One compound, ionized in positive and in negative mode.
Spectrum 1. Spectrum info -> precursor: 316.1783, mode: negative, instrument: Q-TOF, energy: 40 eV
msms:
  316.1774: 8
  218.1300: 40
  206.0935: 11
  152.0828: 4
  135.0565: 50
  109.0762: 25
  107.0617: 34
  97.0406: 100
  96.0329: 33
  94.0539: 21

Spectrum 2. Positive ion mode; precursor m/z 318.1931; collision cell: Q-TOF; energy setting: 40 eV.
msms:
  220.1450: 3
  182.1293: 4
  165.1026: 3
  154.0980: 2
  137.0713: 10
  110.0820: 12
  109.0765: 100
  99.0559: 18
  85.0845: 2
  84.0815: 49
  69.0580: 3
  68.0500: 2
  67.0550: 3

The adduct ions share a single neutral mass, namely 317.1856 from 316.1783 as [M-H]-; 317.1858 from 318.1931 as [M+H]+.
What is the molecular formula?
C16H23N5O2
Assign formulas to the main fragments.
from the [M+H]+ precursor, 182.1293 C9H16N3O+, 137.0713 C7H9N2O+, 109.0765 C6H9N2+, 99.0559 C4H7N2O+, 84.0815 C5H10N+
Assigned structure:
Cc1n[nH]c(C)c1CC(=O)NC1CCCC1Oc1cnn(C)c1
Name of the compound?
2-(3,5-dimethyl-1H-pyrazol-4-yl)-N-[(1S,2R)-2-[(1-methyl-1H-pyrazol-4-yl)oxy]cyclopentyl]acetamide
